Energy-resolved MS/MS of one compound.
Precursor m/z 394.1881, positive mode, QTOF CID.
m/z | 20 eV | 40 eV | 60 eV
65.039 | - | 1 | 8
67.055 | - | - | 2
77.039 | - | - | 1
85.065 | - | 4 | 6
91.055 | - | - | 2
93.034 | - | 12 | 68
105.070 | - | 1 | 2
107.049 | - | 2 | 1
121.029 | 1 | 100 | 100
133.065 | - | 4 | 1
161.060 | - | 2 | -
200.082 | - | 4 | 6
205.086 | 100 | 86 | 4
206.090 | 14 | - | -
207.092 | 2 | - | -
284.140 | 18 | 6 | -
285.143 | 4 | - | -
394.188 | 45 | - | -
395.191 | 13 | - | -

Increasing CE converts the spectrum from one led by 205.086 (C12H13O3+) to one led by 121.029 (C7H5O2+).
Q: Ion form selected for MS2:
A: [M+H]+
Q: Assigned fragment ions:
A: 284.140 C16H18N3O2+, 205.086 C12H13O3+, 121.029 C7H5O2+, 93.034 C6H5O+
Q: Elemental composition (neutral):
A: C21H23N5O3
Q: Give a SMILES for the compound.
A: O1CCCC1COc1cccc(C(=O)Nc2cc(C)nn2-c2ccc(C)nn2)c1
